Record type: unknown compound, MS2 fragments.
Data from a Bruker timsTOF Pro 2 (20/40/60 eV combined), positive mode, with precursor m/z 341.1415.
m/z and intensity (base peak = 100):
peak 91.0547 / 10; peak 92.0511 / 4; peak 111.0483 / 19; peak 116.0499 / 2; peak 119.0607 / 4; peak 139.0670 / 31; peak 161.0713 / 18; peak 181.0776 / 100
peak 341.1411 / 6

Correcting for [M+H]+, the parent compound comes out at 341.1415 - 1.0073 = 340.1342 Da.
Even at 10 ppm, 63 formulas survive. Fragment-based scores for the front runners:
C11H17FN10S 0.0 ppm, 100%
C15H18F2N4O3 -1.4 ppm, 100%
C18H17FN4O2 +2.0 ppm, 100%
The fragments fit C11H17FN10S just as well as C18H17FN4O2, but the true formula is C18H17FN4O2 (+2.0 ppm, RDBE 12).
Working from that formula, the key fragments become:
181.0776 C9H10FN2O+, loss of C9H8N2O
161.0713 C9H9N2O+, loss of C9H9FN2O
139.0670 C7H8FN2+, loss of C11H10N2O2
119.0607 C7H7N2+, loss of C11H11FN2O2
111.0483 C6H6FN+, loss of C12H12N3O2
91.0547 C7H7+, loss of C11H11FN4O2; benzyl/tropylium
Bond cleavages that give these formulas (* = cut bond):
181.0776 *CNc1cc(NC(C)=O)ccc1F
161.0713 *c1nnc(Cc2ccccc2)o1
139.0670 *CNc1cc(N*)ccc1F
91.0547 *Cc1ccccc1
Annotation: CC(=O)Nc1ccc(F)c(NCc2nnc(Cc3ccccc3)o2)c1, C18H17FN4O2
